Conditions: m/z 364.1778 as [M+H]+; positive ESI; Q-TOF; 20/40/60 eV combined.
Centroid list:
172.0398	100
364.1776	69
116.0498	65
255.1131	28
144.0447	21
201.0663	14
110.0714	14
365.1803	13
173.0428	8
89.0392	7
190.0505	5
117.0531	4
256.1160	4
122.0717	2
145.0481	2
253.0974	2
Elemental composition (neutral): C20H21N5O2. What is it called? N-methyl-N-[1-(2-phenyl-1,3-oxazole-4-carbonyl)piperidin-4-yl]pyridazin-3-amine. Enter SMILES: c1(-c2ccccc2)nc(C(=O)N2CCC(N(C)c3cccnn3)CC2)co1.
